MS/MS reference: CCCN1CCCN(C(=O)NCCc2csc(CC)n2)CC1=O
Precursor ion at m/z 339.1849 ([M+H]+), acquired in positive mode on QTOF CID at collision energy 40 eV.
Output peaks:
mz,intensity,formula
183.0592,100,C8H11N2OS+
140.0531,91,C7H10NS+
86.0968,11,C5H12N+
72.0810,8,C4H10N+
155.1184,7,C8H15N2O+
85.0108,6,
185.0559,5,
142.0494,5,
129.1389,4,C7H17N2+
157.1335,3,C8H17N2O+
125.0297,3,C6H7NS+
Collision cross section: 179.6
